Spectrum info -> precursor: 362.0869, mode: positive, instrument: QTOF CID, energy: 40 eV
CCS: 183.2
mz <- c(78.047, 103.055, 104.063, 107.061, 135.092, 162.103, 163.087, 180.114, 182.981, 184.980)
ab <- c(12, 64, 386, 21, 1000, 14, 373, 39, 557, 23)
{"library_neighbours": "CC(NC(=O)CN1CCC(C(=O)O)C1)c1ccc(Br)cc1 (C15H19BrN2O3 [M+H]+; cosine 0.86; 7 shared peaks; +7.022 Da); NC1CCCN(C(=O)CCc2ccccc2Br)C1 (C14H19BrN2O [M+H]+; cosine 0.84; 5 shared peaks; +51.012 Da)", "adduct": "[M+H]+", "formula": "C17H20BrN3O", "smiles": "CC(NC(=O)Cc1n[nH]c2c1CCCC2)c1ccccc1Br"}
